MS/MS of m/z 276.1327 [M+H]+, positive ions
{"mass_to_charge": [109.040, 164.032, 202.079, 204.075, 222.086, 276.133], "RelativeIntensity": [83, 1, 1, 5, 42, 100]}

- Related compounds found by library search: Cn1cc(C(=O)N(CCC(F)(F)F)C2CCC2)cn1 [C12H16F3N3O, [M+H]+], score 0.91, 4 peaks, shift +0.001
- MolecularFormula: C12H16F3N3O
- MS2 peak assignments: 222.086 C8H11F3N3O+; 204.075 C8H9F3N3+; 109.040 C5H5N2O+
- functional_groups: amide, pyrazole, trifluoromethyl
- Report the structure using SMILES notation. Cn1cc(C(=O)N(CCC(F)(F)F)CC2CC2)cn1
- Which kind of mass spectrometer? Bruker timsTOF Pro 2
- Collision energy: 20 eV
- Collision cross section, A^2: 156.7
